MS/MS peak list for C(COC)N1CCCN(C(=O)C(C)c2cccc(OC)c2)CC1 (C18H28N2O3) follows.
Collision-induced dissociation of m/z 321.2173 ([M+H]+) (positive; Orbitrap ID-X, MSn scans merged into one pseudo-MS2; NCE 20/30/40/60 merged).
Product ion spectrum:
51.0230 13 C4H3+
56.0495 7 C3H6N+
58.0651 8 C3H8N+
59.0491 6 C3H7O+
70.0651 11 C4H8N+
77.0385 35 C6H5+
79.0542 42 C6H7+
91.0542 43 C7H7+
92.0620 5 C7H8+
95.0491 30 C6H7O+
99.0916 9 C5H11N2+
102.0914 8 C5H12NO+
103.0542 35 C8H7+
105.0698 58 C8H9+
116.1069 11 C6H14NO+
120.0570 8 C8H8O+
135.0804 100 C9H11O+
159.1491 46 C8H19N2O+
220.1333 37 C13H18NO2+
321.2173 31 C18H29N2O3+
